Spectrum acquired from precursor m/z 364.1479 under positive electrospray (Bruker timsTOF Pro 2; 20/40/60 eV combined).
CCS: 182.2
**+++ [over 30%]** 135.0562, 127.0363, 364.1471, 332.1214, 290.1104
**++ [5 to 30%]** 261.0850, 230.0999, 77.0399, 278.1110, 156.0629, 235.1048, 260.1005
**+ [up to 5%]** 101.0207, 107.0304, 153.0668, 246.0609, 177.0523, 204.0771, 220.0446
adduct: [M+H]+
fragments: 332.1214 C17H16F2N3O2+, 290.1104 C15H14F2N3O+, 278.1110 C14H14F2N3O+, 261.0850 C14H11F2N2O+, 260.1005 C14H12F2N3+, 230.0999 C11H14F2NO2+, 156.0629 C8H8F2N+, 127.0363 C7H5F2+
neutral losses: CH4O (methanol) to 332.1214, C3H6O2 (C3H6O2 (methyl acetate or propionic acid)) to 290.1104
formula: C18H19F2N3O3
smiles: COC(=O)CCN(Cc1cccc(F)c1F)C(=O)c1cc(C2CC2)[nH]n1
